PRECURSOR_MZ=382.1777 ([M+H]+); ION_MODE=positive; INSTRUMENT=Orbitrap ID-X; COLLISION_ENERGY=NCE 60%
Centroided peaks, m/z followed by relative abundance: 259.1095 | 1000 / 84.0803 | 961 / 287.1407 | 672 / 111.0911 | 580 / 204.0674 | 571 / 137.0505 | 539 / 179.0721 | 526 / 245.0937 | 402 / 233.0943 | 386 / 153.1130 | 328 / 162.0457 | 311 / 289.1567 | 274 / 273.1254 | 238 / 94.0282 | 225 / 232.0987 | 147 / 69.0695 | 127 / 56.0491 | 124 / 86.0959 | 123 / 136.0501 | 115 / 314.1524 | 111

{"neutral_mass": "381.1713", "fragments": "289.1567 C14H18FN6+; 287.1407 C14H16FN6+; 273.1254 C13H14FN6+; 259.1095 C12H12FN6+; 245.0937 C11H10FN6+; 233.0943 C10H10FN6+; 204.0674 C9H7FN5+; 84.0803 C5H10N+", "formula": "C19H20FN7O", "rdbe": "13", "groups": "aniline nitrogen; benzene ring; piperidine; furan; aryl fluoride", "smiles": "Fc1ccc(Nc2nc(NN=Cc3ccco3)nc(N3CCCCC3)n2)cc1"}
